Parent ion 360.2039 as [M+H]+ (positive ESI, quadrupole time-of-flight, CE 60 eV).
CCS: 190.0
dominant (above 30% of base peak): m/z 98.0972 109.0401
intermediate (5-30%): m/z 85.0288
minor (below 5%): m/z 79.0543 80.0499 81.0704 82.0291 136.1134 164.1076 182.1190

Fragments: 109.0401 C5H5N2O+, 98.0972 C6H12N+, 85.0288 C4H5O2+
Formula: C18H25N5O3
Groups: amide; pyrazole
Smiles: CCOC1CC1C(=O)N1CCCCCC1c1noc(-c2cnn(C)c2)n1
